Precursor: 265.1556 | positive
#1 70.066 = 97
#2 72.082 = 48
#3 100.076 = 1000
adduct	[M+H]+
candidate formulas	C13H25ClO3 (-3.4 ppm), C14H20N2O3 (+3.5 ppm), C12H22F2N2S (+4.3 ppm), C11H24N2O3S (-9.2 ppm); 12 CHNOPSFCl formulas within 10 ppm
formula	C14H20N2O3
fragments	100.076 C5H10NO+, 72.082 C4H10N+, 70.066 C4H8N+
diagnostic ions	100.076 = methylene-morpholinium
smiles	c1cc(NC(=O)C2COCCN2C)c(C)c(O)c1C
instrument	Bruker timsTOF Pro 2
collision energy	40 eV
ccs	161.5
